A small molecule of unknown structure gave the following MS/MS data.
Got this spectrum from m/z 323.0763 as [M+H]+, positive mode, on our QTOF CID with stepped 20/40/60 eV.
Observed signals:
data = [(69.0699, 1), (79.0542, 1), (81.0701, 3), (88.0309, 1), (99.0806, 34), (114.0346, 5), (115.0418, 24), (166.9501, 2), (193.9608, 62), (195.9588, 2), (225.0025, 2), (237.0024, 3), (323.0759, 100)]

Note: [M+H]+ assumed; M = 323.0763 - 1.0073 = 322.0690 Da.
The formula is C15H19BrN2O (+2.9 ppm, RDBE 7).
Breaking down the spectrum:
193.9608 C8H5BrN+, loss of C7H15NO
115.0418 C8H5N+, loss of C7H15BrNO
114.0346 C8H4N+, loss of C7H16BrNO
99.0806 C6H11O+, loss of C9H9BrN2
81.0701 C6H9+, loss of C9H11BrN2O
Cleavage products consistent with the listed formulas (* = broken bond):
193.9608 *Cc1ccc(C#N)cc1Br
115.0418 *Cc1ccc(C#N)cc1*
114.0346 *Cc1ccc(C#N)cc1*
99.0806 *CC1CCOCC1
With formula C15H19BrN2O, the structure that explains the spectrum is CN(Cc1ccc(C#N)cc1Br)CC1CCOCC1.
